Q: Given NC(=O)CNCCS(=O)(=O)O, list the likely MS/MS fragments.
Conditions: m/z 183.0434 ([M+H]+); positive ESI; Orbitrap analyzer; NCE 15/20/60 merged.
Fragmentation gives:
m/z 46.9949 3 "CH3S+"; 56.0494 48 "C3H6N+"; 62.0183 3; 62.9898 5 "CH3OS+"; 79.0210 6; 113.9883 2; 115.9811 3; 120.0113 6 "C3H6NO2S+"; 138.0219 100 "C3H8NO3S+"; 183.0437 17 "C4H11N2O4S+"
